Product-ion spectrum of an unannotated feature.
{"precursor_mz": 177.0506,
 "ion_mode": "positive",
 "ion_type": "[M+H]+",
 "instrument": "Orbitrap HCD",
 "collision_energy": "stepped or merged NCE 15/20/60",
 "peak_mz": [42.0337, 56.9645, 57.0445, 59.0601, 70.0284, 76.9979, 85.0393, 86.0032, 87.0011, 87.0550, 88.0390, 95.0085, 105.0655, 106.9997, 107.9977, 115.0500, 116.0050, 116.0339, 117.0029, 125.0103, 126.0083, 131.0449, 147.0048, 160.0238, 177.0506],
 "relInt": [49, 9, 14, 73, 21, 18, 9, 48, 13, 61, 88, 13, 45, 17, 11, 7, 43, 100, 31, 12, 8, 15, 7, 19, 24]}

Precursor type [M+H]+; M(neutral) = 177.0506 - 1.0073 = 176.0433 Da.
Candidates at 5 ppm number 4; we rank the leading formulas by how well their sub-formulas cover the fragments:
C5H8N2O5 0.0 ppm, 73%
C6H12N2S2 -4.9 ppm, 20%
C11H6F2 -2.5 ppm, 0%
C8H13ClS +3.8 ppm, 0%
A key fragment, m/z 116.0339, matches C4H6NO3+ derived from C5H8N2O5 and has no counterpart in C6H12N2S2.
Assigned: C5H8N2O5; ppm error 0.0; rings + double bonds 3.
Peak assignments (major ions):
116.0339 C4H6NO3+, loss of CH3NO2
105.0655 C3H9N2O2+, loss of C2O3
88.0390 C3H6NO2+, loss of C2H3NO3
87.0550 C3H7N2O+, loss of C2H2O4
70.0284 C3H4NO+, loss of C2H5NO4
59.0601 C2H7N2+, loss of C3H2O5
42.0337 C2H4N+, loss of C3H5NO5
NP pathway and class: Amino acids and Peptides / Small peptides
Which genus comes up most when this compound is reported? Lathyrus
Confirmed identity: Dencichin, C5H8N2O5, NC(CNC(=O)C(=O)O)C(=O)O
